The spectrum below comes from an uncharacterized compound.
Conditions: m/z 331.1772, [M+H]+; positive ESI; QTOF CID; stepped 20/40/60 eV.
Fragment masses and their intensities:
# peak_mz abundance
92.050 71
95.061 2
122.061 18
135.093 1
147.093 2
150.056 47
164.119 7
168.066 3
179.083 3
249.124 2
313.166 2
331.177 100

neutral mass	330.1692
fragments	179.083 C9H11N2O2+, 164.119 C9H14N3+, 150.056 C8H8NO2+, 122.061 C7H8NO+, 92.050 C6H6N+
formula	C17H22N4O3
rdbe	9
smiles	COc1cc(C)cnc1C(=O)N1CC(CO)C(c2cnn(C)c2)C1
